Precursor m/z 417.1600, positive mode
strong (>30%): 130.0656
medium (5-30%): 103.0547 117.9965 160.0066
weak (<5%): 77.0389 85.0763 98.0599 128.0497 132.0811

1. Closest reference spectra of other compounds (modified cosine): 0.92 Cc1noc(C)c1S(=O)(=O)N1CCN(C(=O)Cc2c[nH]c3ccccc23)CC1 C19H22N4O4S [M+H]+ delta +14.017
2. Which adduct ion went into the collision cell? [M+H]+
3. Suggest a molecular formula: C20H24N4O4S
4. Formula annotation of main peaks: 160.0066 C5H6NO3S+, 130.0656 C9H8N+, 117.9965 C3H4NO2S+, 85.0763 C4H9N2+, 77.0389 C6H5+
5. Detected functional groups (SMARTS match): amide; sulfonamide; benzene ring; indole; piperazine
6. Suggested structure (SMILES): c1cc2ccccc2n1CCC(=O)N1CCN(S(=O)(=O)c2c(C)noc2C)CC1
7. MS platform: Bruker timsTOF Pro 2
8. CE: 60 eV
9. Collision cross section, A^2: 186.4
